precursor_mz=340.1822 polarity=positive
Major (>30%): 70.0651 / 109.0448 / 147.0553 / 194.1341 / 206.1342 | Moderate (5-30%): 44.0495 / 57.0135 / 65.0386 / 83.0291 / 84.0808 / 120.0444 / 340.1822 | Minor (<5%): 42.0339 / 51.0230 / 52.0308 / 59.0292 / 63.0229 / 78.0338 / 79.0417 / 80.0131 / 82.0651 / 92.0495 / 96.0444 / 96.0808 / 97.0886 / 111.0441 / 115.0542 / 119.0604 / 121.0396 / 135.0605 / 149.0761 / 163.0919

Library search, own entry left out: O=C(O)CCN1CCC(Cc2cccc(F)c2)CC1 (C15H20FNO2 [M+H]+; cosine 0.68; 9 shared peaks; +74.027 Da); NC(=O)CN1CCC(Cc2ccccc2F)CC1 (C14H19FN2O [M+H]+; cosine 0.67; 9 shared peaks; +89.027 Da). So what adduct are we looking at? [M+H]+. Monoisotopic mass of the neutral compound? 339.1747. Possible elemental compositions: C20H22FN3O (+0.7 ppm), C11H25N5O7 (-1.4 ppm), C17H23F2N3O2 (-2.7 ppm), C15H22F5N3 (+4.5 ppm), C19H27ClFNO (-4.7 ppm); 16 CHNOPSFCl formulas within 5 ppm. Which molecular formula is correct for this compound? C20H22FN3O. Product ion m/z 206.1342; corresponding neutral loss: C7H6N2O. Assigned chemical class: Benzylpiperidines. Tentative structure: Oc1ccc2nc(CN3CCC(Cc4ccccc4F)CC3)[nH]c2c1. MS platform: Orbitrap ID-X, MSn scans merged into one pseudo-MS2. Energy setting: stepped or merged NCE 20/30/40/60.
